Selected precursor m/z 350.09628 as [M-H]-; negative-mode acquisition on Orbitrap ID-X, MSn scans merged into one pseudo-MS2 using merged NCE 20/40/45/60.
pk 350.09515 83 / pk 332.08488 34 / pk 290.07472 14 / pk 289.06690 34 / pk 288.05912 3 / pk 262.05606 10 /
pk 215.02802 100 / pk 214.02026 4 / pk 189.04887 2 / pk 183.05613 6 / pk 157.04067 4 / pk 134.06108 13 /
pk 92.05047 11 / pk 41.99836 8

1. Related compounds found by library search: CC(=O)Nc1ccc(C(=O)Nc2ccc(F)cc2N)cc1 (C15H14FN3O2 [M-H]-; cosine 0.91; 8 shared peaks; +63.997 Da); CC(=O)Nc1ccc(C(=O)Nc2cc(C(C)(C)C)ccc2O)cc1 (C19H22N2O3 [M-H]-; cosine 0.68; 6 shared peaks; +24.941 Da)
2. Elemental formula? C19H17N3O2S
3. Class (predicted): Anilides
4. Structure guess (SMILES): CC(=O)Nc1ccc(C(=O)Nc2cc(-c3cccs3)ccc2N)cc1
5. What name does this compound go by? 4-(Acetylamino)-N-[2-amino-5-(2-thienyl)phenyl]benzamide
